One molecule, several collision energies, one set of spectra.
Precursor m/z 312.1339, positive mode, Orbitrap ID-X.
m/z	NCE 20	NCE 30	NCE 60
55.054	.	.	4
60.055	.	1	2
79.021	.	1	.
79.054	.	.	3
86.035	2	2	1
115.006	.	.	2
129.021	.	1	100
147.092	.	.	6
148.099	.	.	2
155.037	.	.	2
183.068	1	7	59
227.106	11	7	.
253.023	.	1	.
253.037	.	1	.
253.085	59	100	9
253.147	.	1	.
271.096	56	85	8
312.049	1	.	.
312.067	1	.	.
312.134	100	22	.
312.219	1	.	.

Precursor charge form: [M+H]+
Label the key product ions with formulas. 253.085 C11H14ClN4O+, 227.106 C10H16ClN4+
Q: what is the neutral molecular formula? C12H18ClN7O
State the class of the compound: Pyrazines
Substance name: n,n-hexamethyleneamiloride
Any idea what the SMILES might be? NC(N)=NC(=O)c1nc(Cl)c(N2CCCCCC2)nc1N
